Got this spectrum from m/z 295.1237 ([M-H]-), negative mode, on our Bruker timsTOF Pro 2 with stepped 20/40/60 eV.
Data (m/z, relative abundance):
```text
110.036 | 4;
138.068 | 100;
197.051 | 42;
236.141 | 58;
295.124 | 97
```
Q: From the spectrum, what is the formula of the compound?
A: C13H20N4O2S
Q: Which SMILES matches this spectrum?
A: CC(C)(C)CC(=O)N1CCCC1C(=O)Nc1nncs1
